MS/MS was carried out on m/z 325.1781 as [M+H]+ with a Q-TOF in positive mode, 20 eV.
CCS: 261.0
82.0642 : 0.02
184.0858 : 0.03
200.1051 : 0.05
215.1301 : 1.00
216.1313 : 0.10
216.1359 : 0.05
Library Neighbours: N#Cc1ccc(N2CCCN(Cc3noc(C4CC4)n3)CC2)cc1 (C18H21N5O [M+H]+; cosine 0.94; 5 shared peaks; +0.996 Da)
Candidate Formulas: C15H25N4O2P (-2.1 ppm), C17H20N6O (+3.0 ppm), C13H28N2O5S (-3.3 ppm), C9H24N8O3S (+5.0 ppm), C22H22F2 (+5.8 ppm); 34 CHNOPSFCl formulas within 10 ppm
Formula: C17H20N6O
Smiles: Cc1ccc(C#N)c(N2CCN(C)C(c3nc(C4CC4)no3)C2)n1
